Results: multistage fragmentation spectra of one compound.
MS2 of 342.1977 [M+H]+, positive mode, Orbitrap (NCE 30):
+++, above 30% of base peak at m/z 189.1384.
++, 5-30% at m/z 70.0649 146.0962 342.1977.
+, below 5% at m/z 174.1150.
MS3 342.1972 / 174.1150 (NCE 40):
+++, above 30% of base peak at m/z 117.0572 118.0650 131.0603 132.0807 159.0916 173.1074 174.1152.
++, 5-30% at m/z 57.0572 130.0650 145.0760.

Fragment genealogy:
C20H25FN3O+, minus C9H11FNO gives C11H14N2+
{"formula": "C20H24FN3O", "name": "N-(4-fluorophenyl)-3-[4-(2-methylphenyl)piperazin-1-yl]propanamide", "smiles": "Cc1ccccc1N1CCN(CCC(=O)Nc2ccc(F)cc2)CC1"}
